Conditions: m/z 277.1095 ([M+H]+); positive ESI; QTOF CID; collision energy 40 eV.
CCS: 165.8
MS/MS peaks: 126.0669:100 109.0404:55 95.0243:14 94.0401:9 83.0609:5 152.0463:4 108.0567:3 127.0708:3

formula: C13H13FN4O2
groups: methoxy; urea; benzene ring; pyrimidine; aryl fluoride
smiles: COc1nccc(NC(=O)NCc2cccc(F)c2)n1
